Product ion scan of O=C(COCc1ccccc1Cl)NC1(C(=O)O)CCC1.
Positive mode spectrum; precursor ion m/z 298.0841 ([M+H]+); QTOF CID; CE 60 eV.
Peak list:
s >30%: 125.0161 [C7H6Cl+] | m 5-30%: 89.0392 [C7H5+] 99.0005 90.0470 [C7H6+] | w <5%: 72.9851
CCS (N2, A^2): 161.8
